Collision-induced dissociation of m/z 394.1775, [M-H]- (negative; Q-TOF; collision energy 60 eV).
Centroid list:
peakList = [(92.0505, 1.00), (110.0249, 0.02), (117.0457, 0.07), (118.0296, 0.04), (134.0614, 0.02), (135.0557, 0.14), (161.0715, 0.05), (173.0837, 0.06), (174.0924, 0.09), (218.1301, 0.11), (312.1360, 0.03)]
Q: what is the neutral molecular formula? C22H25N3O4. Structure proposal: CC1CC1C(=O)Nc1ccc(C(=O)NC2CCN(C(=O)c3ccco3)CC2)cc1.
